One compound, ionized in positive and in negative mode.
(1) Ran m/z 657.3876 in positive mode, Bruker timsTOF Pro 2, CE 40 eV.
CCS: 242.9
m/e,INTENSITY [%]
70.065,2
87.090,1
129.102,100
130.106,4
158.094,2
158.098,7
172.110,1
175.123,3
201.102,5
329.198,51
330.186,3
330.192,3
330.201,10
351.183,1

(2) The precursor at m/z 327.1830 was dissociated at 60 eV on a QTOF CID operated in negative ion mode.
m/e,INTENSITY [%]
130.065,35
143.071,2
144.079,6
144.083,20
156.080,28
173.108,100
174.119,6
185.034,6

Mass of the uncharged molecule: 328.1902 from 657.3876 as [2M+H]+, 328.1903 from 327.1830 as [M-H]-.
{"formula": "C18H24N4O2", "fragments": "from the [2M+H]+ precursor, 329.198 C18H25N4O2+; 201.102 C12H13N2O+; 175.123 C11H15N2+; 158.098 C11H12N+; 129.102 C6H13N2O+", "smiles": "[nH]1cc(CCNC(=O)NC2CCN(C(C)=O)C2)c2ccc(C)cc12"}
